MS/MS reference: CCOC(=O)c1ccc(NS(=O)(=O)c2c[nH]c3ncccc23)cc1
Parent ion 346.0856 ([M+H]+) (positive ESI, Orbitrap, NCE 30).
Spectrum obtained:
118.0524 = 22 (C7H6N2+) | 120.0442 = 34 (C7H6NO+) | 137.0470 = 8 (C7H7NO2+) | 181.0066 = 16 (C7H5N2O2S+) | 181.9906 = 6 (C7H4NO3S+) | 300.0439 = 100 (C14H10N3O3S+) | 318.0543 = 69 (C14H12N3O4S+) | 346.0851 = 25 (C16H16N3O4S+)
